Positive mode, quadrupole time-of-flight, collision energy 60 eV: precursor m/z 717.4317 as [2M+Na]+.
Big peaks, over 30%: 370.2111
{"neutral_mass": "347.2209", "formula": "C19H29N3O3", "fragments": "370.2111 C19H29N3NaO3+"}
